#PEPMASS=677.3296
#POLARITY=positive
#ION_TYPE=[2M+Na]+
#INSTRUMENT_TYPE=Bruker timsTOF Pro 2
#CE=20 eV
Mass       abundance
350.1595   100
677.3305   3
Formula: C17H21N5O2
Precursor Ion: C34H42N10NaO4+
